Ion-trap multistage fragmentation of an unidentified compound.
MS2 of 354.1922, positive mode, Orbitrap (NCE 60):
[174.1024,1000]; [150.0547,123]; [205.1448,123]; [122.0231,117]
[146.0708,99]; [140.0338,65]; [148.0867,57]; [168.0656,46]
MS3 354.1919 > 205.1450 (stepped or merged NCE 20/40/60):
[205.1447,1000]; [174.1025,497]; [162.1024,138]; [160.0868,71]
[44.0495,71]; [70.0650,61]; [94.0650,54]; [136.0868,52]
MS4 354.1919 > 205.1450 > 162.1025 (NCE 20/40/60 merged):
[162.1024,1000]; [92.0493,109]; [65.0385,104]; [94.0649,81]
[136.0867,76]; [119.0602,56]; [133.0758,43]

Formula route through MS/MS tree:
C19H24N5O2+ -(C8H7NO2)-> C11H17N4+ -(C2H5N)-> C9H12N3+
Which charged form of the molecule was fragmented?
[M+H]+
State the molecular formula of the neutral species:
C19H23N5O2
Structure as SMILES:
CCOc1ncccc1C(=O)N(C)C1CN(c2cc3c(nn2)CCC3)C1
